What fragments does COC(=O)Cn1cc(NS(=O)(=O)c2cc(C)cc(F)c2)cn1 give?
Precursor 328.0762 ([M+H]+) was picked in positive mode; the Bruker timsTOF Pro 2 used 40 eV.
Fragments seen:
109.045 100 C7H6F+
67.042 90
126.066 89 C5H8N3O+
